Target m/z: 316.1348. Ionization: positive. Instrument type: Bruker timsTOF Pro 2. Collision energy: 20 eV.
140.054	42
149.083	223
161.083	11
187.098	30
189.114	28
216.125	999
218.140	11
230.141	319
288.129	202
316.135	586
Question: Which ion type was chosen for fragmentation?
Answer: [M+H]+
Question: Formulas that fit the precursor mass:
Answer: C11H26NO5PS (+1.9 ppm), C14H17N7S (+2.9 ppm), C10H23ClFN5OS (-6.5 ppm); 43 CHNOPSFCl formulas within 10 ppm
Question: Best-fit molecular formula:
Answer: C14H17N7S
Question: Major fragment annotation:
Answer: 230.141 C12H16N5+; 216.125 C11H14N5+; 187.098 C10H11N4+; 149.083 C7H9N4+
Question: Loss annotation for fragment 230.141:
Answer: C2H2N2S
Question: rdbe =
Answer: 10
Question: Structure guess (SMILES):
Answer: Cc1cn2nc(NC3CCN(Cc4csnn4)C3)ccc2n1
